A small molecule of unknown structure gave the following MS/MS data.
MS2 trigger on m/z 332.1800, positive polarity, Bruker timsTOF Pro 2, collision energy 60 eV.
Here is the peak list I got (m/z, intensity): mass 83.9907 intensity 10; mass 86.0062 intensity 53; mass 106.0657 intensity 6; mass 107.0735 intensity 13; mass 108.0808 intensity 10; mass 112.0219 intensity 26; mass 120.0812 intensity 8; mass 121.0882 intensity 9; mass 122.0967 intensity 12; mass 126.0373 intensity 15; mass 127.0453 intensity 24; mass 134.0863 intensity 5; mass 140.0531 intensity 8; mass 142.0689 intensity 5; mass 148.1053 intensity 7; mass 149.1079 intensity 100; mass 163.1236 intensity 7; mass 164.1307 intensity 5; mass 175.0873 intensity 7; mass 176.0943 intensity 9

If [M+H]+ is correct, the neutral compound is 332.1800 - 1.0073 = 331.1727 Da.
formula_candidates=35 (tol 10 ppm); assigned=C18H25N3OS; error=+2.7 ppm; rdbe=8
Subformula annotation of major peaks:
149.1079 C9H13N2+, loss of C9H13NOS
127.0453 C6H9NS+, loss of C12H17N2O
126.0373 C6H8NS+, loss of C12H18N2O
122.0967 C8H12N+, loss of C10H14N2OS
86.0062 C3H4NS+, loss of C15H22N2O
Likely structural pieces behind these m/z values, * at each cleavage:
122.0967 *Nc1c(C)cc(*)cc1C
86.0062 *c1cnc(*)s1
Formula C18H25N3OS - structure Cc1cc(N(C)C)cc(C)c1NC(=O)c1cnc(C(C)(C)C)s1.
